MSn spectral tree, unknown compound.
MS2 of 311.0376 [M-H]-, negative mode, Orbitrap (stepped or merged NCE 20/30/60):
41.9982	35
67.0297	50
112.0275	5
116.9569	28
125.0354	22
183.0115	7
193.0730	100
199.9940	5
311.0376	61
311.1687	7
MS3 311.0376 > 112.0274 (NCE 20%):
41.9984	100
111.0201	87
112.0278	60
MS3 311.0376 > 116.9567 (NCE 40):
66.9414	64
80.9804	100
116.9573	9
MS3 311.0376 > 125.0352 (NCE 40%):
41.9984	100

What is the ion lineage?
C12H12ClN4O2S- -(C8H10N4O2)-> C4H2ClS-
C12H12ClN4O2S- -(C7H7ClN2S)-> C5H5N2O2-
Proposed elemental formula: C12H13ClN4O2S
Which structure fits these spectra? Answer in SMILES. CC(Cn1cccn1)(NC(=O)c1cscc1Cl)C(N)=O
